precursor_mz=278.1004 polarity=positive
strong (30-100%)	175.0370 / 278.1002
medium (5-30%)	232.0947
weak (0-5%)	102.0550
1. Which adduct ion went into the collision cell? [M+H]+
2. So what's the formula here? C12H14F3NO3
3. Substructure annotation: carboxylic acid, tertiary amine, benzene ring, trifluoromethyl
4. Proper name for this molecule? 2-[methyl({[3-(trifluoromethoxy)phenyl]methyl})amino]propanoic acid
5. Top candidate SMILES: CC(C(=O)O)N(C)Cc1cccc(OC(F)(F)F)c1
6. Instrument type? Bruker timsTOF Pro 2
7. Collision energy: 20 eV
8. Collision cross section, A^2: 158.0
